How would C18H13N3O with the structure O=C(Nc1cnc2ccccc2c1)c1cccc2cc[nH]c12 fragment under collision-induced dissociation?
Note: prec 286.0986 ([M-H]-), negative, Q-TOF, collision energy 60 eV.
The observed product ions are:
5-30%: 141.046. 30-100%: 116.051; 143.062.
Ion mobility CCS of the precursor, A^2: 166.3
